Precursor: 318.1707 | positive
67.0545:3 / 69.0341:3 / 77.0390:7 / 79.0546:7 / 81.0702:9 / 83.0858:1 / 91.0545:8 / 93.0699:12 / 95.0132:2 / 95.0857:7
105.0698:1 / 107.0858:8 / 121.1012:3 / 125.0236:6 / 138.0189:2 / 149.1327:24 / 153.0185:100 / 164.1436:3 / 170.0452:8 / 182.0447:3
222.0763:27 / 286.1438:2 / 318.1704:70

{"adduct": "[M+H-H2O]+", "candidate_formulas": "C19H29NS2 (-0.5 ppm), C18H25NO5 (+2.1 ppm), C13H26ClF4N3 (-3.4 ppm), C16H30FNOS2 (-3.9 ppm), C12H26N5O4P (+5.2 ppm); 26 CHNOPSFCl formulas within 10 ppm", "formula": "C18H25NO5", "precursor_ion": "C18H24NO4+", "fragments": "222.0763 C11H12NO4+, 153.0185 C7H5O4+, 149.1327 C11H17+", "groups": "ester; amide; alcohol; methoxy; pyrrolidine; furan", "smiles": "C1C(C)CCC(O)C1C1CCCN1C(=O)c1ccc(C(=O)OC)o1", "instrument": "Bruker timsTOF Pro 2", "collision_energy": "20/40/60 eV combined", "ccs": "176.0"}
